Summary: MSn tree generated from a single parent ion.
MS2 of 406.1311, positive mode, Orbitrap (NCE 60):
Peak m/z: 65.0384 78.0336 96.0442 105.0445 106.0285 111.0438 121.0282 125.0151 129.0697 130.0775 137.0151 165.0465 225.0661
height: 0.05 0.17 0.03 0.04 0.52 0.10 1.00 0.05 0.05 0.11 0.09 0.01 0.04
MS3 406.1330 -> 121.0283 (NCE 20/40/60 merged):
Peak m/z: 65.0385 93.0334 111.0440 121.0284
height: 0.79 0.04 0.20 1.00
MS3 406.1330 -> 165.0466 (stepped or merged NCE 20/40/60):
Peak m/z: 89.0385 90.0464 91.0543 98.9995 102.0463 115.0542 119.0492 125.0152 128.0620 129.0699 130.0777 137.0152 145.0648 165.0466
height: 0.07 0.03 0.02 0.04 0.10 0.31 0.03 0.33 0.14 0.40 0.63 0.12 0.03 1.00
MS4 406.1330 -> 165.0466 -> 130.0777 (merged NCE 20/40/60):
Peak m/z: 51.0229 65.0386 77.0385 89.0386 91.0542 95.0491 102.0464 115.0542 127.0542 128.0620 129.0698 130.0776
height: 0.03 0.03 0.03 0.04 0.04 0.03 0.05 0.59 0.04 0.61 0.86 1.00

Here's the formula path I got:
C23H21ClN3O2+ -(C13H11N3O2)-> C10H10Cl+ -(Cl)-> C10H10+
Which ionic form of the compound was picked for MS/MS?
[M+H]+
Based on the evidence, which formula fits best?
C23H20ClN3O2
Connectivity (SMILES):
O=C(NCC1(c2ccc(Cl)cc2)CC1)c1ccc(NC(=O)c2ccncc2)cc1
